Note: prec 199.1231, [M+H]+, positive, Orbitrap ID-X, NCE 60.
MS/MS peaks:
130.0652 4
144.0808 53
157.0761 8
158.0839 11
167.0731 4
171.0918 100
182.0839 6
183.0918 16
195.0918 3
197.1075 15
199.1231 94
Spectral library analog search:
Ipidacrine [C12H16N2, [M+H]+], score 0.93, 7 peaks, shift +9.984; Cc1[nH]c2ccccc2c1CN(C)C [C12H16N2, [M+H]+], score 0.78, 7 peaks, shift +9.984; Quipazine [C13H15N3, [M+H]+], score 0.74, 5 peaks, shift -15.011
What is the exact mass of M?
198.1157
Which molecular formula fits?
C13H14N2
Can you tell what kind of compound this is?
Benzoquinolines
Q: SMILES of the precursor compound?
Nc1c2c(nc3ccccc13)CCCC2
Name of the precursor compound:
Tacrine
